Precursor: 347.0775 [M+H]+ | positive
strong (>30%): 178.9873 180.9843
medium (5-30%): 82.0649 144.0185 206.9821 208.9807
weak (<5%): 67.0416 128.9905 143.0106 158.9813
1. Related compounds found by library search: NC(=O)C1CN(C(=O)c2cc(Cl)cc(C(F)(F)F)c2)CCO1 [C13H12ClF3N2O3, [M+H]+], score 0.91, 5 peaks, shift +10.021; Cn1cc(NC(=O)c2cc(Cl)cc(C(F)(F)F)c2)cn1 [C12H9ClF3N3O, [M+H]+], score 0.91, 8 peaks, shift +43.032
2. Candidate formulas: C15H14ClF3N2O2 (+1.8 ppm), C13H25Cl2O2PS (+3.6 ppm), C21H9F3N2 (-4.5 ppm), C9H9F3N10S (+5.1 ppm), C14H6N10O2 (+7.8 ppm); 115 CHNOPSFCl formulas within 10 ppm
3. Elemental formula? C15H14ClF3N2O2
4. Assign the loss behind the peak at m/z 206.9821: C7H12N2O
5. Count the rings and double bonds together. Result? 8
6. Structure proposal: Cc1noc(C)c1CCNC(=O)c1ccc(Cl)c(C(F)(F)F)c1
7. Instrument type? Bruker timsTOF Pro 2
8. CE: 60 eV
9. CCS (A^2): 176.3
